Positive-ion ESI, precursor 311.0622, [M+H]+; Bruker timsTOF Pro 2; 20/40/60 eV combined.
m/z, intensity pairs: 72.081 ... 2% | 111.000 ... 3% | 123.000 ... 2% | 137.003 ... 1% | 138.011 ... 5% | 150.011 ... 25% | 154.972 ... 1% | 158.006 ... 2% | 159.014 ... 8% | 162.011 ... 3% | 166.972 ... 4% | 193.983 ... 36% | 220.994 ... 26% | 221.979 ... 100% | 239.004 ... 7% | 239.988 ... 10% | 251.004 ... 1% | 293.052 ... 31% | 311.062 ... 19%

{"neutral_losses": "H2O (water) to 293.052", "formula": "C14H15ClN2O2S", "smiles": "CCC(CO)NC(=O)c1csc(-c2ccc(Cl)cc2)n1", "name": "2-(4-chlorophenyl)-N-(1-hydroxybutan-2-yl)-1,3-thiazole-4-carboxamide"}
